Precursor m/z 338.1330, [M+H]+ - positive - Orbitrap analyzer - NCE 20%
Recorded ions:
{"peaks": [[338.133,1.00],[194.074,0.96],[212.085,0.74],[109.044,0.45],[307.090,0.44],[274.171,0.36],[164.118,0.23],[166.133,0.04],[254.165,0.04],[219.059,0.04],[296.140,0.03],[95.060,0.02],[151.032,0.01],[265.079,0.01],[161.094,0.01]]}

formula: C16H20FN3O2S
groups: sulfonamide, benzene ring, piperidine, pyrazole, aryl fluoride
smiles: Cn1ccc(C2CCCN(S(=O)(=O)Cc3ccccc3F)C2)n1
